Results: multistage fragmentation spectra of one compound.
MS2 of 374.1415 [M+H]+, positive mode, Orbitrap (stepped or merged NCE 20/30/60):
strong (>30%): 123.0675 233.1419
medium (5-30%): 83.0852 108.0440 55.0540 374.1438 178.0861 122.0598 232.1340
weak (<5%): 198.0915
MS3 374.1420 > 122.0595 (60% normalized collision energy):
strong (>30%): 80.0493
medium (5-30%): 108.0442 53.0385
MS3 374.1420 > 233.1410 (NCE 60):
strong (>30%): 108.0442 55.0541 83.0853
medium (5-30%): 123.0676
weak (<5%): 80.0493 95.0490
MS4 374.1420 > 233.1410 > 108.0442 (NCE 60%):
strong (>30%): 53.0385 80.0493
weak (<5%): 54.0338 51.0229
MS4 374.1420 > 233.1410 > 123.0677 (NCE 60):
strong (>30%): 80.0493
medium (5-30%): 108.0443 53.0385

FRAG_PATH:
C20H24NO4S+ -(C13H16O3S)-> C7H8NO+
C20H24NO4S+ -(C6H5O2S)-> C14H19NO2+ -(C7H10O)-> C7H9NO+
Question: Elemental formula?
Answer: C20H23NO4S
Question: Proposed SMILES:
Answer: COc1ccc(N(C(=O)C2CCCCC2)S(=O)(=O)c2ccccc2)cc1
Question: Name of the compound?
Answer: N-(cyclohexylcarbonyl)-N-(4-methoxyphenyl)benzenesulfonamide
